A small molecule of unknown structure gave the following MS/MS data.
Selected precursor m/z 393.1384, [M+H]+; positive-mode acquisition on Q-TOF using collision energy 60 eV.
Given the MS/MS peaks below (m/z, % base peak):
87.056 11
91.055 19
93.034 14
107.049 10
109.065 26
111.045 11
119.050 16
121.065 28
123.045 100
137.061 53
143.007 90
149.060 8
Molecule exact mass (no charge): 392.1303. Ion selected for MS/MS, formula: C20H23ClFN2O3+. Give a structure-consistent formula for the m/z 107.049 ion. C7H7O+. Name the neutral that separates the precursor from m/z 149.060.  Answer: C11H14ClFN2O. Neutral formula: C20H22ClFN2O3. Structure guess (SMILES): c1cc2c(cc1O)OCCN(C(=O)NCC(C)(C)c1cccc(Cl)c1F)C2.
